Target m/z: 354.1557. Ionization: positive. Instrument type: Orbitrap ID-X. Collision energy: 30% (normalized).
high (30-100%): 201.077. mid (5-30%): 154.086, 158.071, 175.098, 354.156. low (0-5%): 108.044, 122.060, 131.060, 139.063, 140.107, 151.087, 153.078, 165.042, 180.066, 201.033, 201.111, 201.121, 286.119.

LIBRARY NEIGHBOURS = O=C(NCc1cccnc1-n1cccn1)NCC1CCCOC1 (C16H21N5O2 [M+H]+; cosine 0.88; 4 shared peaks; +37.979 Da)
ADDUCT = [M+H]+
CANDIDATE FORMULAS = C10H23N7O5S (+0.8 ppm), C18H19N5O3 (-1.0 ppm), C12H25Cl2N7O (-3.8 ppm); 25 CHNOPSFCl formulas within 5 ppm
FORMULA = C18H19N5O3
FRAGMENTS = 201.077 C10H9N4O+; 175.098 C9H11N4+; 154.086 C8H12NO2+
SMILES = COc1ccc(OC)c(NC(=O)NCc2cccnc2-n2ccnc2)c1
